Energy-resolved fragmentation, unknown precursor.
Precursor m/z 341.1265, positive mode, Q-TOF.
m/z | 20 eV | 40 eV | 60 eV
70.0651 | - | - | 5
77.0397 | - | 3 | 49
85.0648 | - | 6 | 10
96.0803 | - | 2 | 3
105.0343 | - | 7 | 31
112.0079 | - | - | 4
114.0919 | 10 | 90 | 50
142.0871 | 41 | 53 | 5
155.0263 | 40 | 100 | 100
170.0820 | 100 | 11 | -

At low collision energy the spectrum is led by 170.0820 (C8H12NO3+); at high energy, 155.0263 (C8H8ClO+) takes over.
- Precursor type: [M+H]+
- Composition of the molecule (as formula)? C16H21ClN2O4
- Propose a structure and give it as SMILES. COc1ccc(CNC(=O)CN2CCCCC(O)C2=O)cc1Cl
